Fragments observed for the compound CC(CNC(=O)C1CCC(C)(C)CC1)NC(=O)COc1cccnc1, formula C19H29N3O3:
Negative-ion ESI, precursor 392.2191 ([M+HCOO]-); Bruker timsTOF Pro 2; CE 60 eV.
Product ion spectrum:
|M/Z|int|
|:-:|:-:|
|93.0460|45|
|94.0303|100|
|150.1030|11|
|154.1236|18|
|155.1079|14|
|194.1544|2|
|211.1809|4|
|231.1511|2|
Collision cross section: 200.7
